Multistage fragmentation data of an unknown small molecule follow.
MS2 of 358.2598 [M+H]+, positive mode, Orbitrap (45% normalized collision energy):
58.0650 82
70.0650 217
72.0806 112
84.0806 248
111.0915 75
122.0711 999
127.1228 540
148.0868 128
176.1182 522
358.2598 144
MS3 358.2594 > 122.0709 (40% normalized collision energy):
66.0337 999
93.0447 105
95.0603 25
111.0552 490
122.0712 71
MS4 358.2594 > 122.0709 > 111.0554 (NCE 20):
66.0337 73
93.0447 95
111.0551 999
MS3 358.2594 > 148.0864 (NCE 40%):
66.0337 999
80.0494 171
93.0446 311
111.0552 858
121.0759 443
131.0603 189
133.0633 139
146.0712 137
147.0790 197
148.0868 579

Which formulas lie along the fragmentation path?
C20H32N5O+ -(C14H24N2O)-> C6H8N3+
C20H32N5O+ -(C12H22N2O)-> C8H10N3+
So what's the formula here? C20H31N5O. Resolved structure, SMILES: CCN1CCN(CC#CCOC2CCN(c3cncc(C)n3)CC2)CC1.
